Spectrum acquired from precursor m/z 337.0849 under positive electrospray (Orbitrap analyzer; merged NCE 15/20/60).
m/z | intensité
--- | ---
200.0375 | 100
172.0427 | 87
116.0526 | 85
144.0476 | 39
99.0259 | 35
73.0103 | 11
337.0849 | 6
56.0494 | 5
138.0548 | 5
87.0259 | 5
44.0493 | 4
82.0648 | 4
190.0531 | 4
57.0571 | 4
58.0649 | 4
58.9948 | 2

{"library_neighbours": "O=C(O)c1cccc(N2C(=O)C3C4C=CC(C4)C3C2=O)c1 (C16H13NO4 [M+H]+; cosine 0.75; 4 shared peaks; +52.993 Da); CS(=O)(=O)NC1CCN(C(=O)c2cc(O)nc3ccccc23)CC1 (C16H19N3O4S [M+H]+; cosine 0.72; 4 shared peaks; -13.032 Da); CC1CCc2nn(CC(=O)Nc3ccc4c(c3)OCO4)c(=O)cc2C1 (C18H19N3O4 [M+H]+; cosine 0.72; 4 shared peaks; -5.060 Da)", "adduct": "[M+H]+", "formula": "C15H16N2O5S", "precursor_ion": "C15H17N2O5S+", "groups": "amide; imide; thioether; benzene ring", "smiles": "CC1SC(C)C(=O)N(CC(=O)Nc2ccc3c(c2)OCO3)C1=O"}
